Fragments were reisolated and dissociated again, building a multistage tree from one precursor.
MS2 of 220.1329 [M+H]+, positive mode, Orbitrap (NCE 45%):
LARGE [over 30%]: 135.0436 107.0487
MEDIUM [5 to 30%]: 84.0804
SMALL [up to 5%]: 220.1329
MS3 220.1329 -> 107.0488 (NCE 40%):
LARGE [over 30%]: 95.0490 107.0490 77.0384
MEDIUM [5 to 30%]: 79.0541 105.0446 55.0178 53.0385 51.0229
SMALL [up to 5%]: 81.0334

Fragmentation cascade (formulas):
C13H18NO2+ -(C6H11NO)-> C7H7O+
Formula: C13H17NO2
Smiles: O=C(O)c1ccc(CN2CCCCC2)cc1
Name: 4-(piperidin-1-ylmethyl)benzoic acid
